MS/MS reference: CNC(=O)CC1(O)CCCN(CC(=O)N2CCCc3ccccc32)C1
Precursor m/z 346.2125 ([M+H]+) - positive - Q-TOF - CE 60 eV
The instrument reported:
{79.054, 27}[C6H7+]  {81.070, 45}[C6H9+]  {91.055, 28}[C7H7+]  {96.081, 82}[C6H10N+]  {108.081, 57}[C7H10N+]  {110.097, 34}[C7H12N+]  {112.076, 93}[C6H10NO+]  {118.066, 45}[C8H8N+]  {124.076, 40}[C7H10NO+]  {136.076, 100}[C8H10NO+]  {138.091, 33}[C8H12NO+]  {167.119, 39}[C9H15N2O+]
